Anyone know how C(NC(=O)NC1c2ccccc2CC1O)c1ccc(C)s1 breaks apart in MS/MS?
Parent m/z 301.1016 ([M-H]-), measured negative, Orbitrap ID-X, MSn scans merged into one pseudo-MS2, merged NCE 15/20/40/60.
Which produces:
# s, 30-100%
130.0660 [C9H8N-] 283.0908 [C16H15N2OS-]
# m, 5-30%
41.9983 [CNO-] 44.0140 [CH2NO-] 88.0399 [C3H6NO2-] 97.0118 [C5H5S-] 128.0507 [C9H6N-] 148.0764 [C9H10NO-] 152.0169 [C7H6NOS-] 301.0995
